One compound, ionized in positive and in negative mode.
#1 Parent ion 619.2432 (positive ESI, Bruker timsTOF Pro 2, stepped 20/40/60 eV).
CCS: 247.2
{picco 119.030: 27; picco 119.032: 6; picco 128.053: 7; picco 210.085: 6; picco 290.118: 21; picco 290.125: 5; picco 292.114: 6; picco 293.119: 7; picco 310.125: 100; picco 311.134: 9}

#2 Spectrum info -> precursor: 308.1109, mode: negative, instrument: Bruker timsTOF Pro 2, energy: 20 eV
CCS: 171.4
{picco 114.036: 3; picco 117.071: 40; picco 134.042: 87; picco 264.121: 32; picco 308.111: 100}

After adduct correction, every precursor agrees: 309.1180 from 619.2432 as [2M+H]+; 309.1182 from 308.1109 as [M-H]-.
- what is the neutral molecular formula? C16H17F2NO3
- Main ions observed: from the [M-H]- precursor, 264.121 C15H16F2NO-, 134.042 C5H6F2NO-, 117.071 C9H9-, 114.036 C5H5FNO-
- Give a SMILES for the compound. O=C(O)C1CN(C(=O)C2(C(F)F)CC2)CC1c1ccccc1
- Compound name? rac-(3R,4S)-1-[1-(difluoromethyl)cyclopropanecarbonyl]-4-phenylpyrrolidine-3-carboxylic acid
